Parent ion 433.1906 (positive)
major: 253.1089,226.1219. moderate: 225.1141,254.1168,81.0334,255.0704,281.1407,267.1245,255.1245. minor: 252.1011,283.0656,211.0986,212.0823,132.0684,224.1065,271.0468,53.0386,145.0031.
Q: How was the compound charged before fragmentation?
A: [M+H]+
Q: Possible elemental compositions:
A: C21H28N4O4S (+0.5 ppm), C21H34ClFN2S2 (-0.6 ppm), C19H30F2N4OS2 (+1.0 ppm), C21H26ClFN6O (-1.7 ppm), C22H24N8S (-2.6 ppm); 86 CHNOPSFCl formulas within 5 ppm
Q: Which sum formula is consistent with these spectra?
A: C21H28N4O4S
Q: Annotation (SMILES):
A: COCCOc1cc2nccc(Nc3n[nH]c(C)c3C)c2cc1S(=O)(=O)C(C)(C)C
Q: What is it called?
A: RIP2 kinase inhibitor 2
Q: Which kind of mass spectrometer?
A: Orbitrap ID-X
Q: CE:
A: NCE 60%
